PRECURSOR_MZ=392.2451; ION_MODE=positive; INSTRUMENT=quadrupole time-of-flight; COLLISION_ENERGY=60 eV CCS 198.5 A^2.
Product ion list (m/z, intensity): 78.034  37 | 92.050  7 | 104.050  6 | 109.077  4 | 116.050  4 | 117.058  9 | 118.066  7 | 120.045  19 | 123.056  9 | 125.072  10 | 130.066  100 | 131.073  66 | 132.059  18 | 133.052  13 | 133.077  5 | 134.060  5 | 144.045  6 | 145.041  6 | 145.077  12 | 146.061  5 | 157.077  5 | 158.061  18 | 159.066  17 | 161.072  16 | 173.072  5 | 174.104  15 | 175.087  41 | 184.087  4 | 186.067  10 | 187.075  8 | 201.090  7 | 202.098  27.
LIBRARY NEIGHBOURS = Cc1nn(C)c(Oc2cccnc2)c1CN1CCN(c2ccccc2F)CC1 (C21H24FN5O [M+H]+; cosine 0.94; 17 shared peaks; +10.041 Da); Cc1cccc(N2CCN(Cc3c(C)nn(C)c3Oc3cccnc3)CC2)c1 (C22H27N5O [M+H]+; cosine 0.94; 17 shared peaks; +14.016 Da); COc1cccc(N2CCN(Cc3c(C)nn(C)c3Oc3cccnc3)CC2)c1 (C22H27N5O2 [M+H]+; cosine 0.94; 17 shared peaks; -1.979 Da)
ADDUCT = [M+H]+
FORMULA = C23H29N5O
FRAGMENTS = 202.098 C11H12N3O+, 175.087 C10H11N2O+, 174.104 C10H12N3+, 161.072 C9H9N2O+, 145.077 C9H9N2+, 131.073 C9H9N+, 130.066 C9H8N+, 78.034 C5H4N+
SMILES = Cc1cccc(N2CCN(Cc3c(C)nn(C)c3Oc3cccnc3)CC2)c1C
